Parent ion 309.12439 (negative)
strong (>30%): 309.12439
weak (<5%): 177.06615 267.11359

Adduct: [M-H]-
Formula: C18H18N2O3
Groups: amide, benzene ring
Smiles: CC(=O)Nc1ccc(C(=O)NCC2COc3ccccc32)cc1
Name: N-[(2,3-dihydro-1-benzofuran-3-yl)methyl]-4-acetamidobenzamide
Instrument: Orbitrap ID-X
Collision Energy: NCE 20%
